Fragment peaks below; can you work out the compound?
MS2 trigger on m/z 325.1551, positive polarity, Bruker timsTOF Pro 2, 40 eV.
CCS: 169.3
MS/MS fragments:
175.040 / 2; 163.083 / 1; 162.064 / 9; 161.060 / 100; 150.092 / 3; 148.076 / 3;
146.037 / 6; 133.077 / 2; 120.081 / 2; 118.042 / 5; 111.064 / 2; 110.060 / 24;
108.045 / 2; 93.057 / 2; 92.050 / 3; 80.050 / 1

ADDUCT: [M+H]+
NEUTRAL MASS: 324.1474
PRECURSOR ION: C19H21N2O3+
FRAGMENTS: 161.060 C10H9O2+; 150.092 C9H12NO+; 146.037 C9H6O2+; 118.042 C8H6O+; 110.060 C6H8NO+
FORMULA: C19H20N2O3
RDBE: 11
GROUPS: methoxy; secondary amine; benzene ring; pyridine; furan
SMILES: COc1ccc2oc(CNC3CCOC3c3cccnc3)cc2c1
